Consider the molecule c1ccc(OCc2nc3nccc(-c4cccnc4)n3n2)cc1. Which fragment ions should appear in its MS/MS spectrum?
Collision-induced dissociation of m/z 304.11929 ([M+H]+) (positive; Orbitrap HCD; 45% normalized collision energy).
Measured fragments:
(107.04861 14), (157.06296 7), (170.05821 8), (174.06592 7), (183.06613 7), (210.07719 27), (211.08490 100), (228.08771 28)
